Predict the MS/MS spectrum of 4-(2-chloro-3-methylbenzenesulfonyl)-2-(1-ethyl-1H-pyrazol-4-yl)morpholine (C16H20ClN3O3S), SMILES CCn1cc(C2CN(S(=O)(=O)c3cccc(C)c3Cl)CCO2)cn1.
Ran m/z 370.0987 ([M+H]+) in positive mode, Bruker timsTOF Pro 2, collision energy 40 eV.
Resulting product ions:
84.0447 (6) <C4H6NO+>
97.0766 (7) <C5H9N2+>
109.0767 (12) <C6H9N2+>
121.0769 (8) <C7H9N2+>
123.0926 (16) <C7H11N2+>
125.0160 (38) <C7H6Cl+>
125.0721 (21) <C6H9N2O+>
139.0877 (7) <C7H11N2O+>
150.1034 (100) <C8H12N3+>
180.1140 (6) <C9H14N3O+>
181.1219 (44)
188.9780 (11) <C7H6ClO2S+>
Collision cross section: 181.5
